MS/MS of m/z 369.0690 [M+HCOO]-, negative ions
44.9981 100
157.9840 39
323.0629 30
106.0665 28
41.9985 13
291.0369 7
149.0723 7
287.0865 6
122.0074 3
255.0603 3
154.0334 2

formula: C15H17ClN2O2S
fragments: 323.0629 C15H16ClN2O2S-; 157.9840 C6H5ClNS-; 106.0665 C7H8N-
diagnostic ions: 41.9985 = cyanate
smiles: COC(CNC(=O)Nc1ccccc1C)c1ccc(Cl)s1
instrument: Orbitrap ID-X
collision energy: NCE 20%
